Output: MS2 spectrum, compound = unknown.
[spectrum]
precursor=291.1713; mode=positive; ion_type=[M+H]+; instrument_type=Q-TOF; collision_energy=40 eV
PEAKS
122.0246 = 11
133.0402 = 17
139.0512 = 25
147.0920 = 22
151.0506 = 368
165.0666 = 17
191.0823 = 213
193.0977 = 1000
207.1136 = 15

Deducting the [M+H]+ adduct from the precursor gives 291.1713 - 1.0073 = 290.1640 Da.
Taking C16H22N2O3 from the 16 candidates at 10 ppm (+3.4 ppm error, RDBE 7).
Main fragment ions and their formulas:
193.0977 C10H13N2O2+, loss of C6H10O
191.0823 C10H11N2O2+, loss of C6H12O
151.0506 C7H7N2O2+, loss of C9H16O
Fragment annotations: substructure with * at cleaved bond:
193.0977 *OC(=O)c1ccc(N2CCCC2)nc1
191.0823 *OC(=O)c1ccc(N2CCCC2)nc1
Everything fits COC1CCCC1OC(=O)c1ccc(N2CCCC2)nc1, a C16H22N2O3 molecule.
